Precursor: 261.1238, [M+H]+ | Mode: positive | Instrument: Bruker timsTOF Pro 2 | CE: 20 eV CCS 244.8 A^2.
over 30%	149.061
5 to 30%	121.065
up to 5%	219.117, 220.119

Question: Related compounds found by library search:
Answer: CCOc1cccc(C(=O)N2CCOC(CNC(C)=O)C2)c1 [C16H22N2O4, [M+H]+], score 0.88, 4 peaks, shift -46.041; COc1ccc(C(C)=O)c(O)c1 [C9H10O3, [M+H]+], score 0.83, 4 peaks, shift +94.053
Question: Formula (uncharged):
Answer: C14H16N2O3
Question: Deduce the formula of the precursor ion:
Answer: C14H17N2O3+
Question: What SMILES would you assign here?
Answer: COc1cc(C(=O)Nc2c(C)noc2C)ccc1C
